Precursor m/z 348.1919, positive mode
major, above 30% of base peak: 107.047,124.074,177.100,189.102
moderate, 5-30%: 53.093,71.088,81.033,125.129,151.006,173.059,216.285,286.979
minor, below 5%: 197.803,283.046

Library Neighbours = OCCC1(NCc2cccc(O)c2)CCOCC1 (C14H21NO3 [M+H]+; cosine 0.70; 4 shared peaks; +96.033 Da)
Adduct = [M+H]+
Neutral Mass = 347.1845
Formula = C18H25N3O4
Smiles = O=C(CC1=CCOCC1)NCC1CC(c2nc(C3CC3)no2)CC1O
Instrument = Bruker timsTOF Pro 2
Collision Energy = 40 eV
Ccs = 265.2
